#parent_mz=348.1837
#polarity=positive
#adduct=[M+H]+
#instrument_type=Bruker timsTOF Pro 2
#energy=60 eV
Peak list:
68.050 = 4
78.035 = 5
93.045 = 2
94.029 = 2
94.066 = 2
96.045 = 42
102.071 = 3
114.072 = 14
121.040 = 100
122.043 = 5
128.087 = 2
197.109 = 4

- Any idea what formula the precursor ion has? C17H23FN5O2+
- Note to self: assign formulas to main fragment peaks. 197.109 C10H14FN2O+, 121.040 C6H5N2O+, 114.072 C6H9FN+, 68.050 C4H6N+
- Give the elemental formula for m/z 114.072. C6H9FN+
- Identify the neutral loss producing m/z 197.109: C7H9N3O
- What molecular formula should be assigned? C17H22FN5O2
- Substructure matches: tertiary amine; urea; pyridine; pyrrolidine
- Resolved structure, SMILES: C(c1cc(C)no1)N1CC(F)CC1CN(C)C(=O)Nc1cccnc1
